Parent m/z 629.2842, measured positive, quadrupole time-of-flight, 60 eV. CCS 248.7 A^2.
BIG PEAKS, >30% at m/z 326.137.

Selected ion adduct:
[2M+Na]+
Candidate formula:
C17H21NO4
What's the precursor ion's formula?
C34H42N2NaO8+
